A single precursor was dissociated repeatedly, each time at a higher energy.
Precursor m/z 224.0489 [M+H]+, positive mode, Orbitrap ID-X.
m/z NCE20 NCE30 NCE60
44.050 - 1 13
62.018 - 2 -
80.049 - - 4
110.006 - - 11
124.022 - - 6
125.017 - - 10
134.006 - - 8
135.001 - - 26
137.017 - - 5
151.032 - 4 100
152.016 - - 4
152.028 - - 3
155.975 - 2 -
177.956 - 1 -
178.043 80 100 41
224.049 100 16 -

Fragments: 178.043 C8H8N3S+, 135.001 C6H3N2S+, 44.050 C2H6N+
Formula: C9H9N3O2S
Smiles: CC(Nc1ncnc2sccc12)C(=O)O
